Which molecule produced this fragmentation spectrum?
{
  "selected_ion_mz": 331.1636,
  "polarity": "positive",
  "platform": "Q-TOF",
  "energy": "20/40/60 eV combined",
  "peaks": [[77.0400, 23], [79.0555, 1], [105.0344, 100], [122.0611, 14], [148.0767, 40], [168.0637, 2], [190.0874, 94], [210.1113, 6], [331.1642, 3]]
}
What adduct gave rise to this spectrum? [M+H]+. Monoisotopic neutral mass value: 330.1555. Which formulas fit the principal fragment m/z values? 210.1113 C9H15F3NO+; 190.0874 C11H12NO2+. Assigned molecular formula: C16H21F3N2O2. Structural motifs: amide; benzene ring; trifluoromethyl. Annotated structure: CCCN(CC(F)(F)F)C(=O)CC(C)NC(=O)c1ccccc1. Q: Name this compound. 3-(phenylformamido)-N-propyl-N-(2,2,2-trifluoroethyl)butanamide.
